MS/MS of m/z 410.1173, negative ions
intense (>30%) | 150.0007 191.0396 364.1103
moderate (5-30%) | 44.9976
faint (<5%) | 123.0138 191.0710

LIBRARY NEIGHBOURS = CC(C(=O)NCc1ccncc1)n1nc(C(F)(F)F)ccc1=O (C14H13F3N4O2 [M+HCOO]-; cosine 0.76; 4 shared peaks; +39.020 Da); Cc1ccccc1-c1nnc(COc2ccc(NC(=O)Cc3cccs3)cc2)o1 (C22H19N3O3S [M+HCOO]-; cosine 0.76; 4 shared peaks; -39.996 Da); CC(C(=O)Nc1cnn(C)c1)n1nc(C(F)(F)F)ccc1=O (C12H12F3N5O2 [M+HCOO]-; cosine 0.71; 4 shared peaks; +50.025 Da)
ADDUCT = [M+HCOO]-
FORMULA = C20H19N3O2S
CLASS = Benzenoids > Benzene and substituted derivatives > Anilides
SMILES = Cc1ccccc1-c1nnc(CSc2ccc(NC(=O)C3CC3)cc2)o1
NAME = N-[4-({[5-(2-METHYLPHENYL)-1,3,4-OXADIAZOL-2-YL]METHYL}SULFANYL)PHENYL]CYCLOPROPANECARBOXAMIDE
INSTRUMENT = Orbitrap ID-X
COLLISION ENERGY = NCE 15/20/60 merged
